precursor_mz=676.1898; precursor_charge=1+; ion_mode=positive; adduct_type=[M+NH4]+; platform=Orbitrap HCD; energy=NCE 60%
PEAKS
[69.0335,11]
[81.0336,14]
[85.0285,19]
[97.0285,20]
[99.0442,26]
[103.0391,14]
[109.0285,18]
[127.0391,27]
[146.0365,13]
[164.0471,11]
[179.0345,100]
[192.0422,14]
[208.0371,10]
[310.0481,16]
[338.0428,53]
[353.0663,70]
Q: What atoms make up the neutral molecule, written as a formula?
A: C31H30O16
Q: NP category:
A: Shikimates and Phenylpropanoids > Coumarins
Q: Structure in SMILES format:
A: COc1cc2cc(Oc3ccc4ccc(=O)oc4c3)c(=O)oc2cc1OC1OC(COC(=O)CC(C)(O)CC(=O)O)C(O)C(O)C1O
Q: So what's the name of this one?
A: HY-N8128
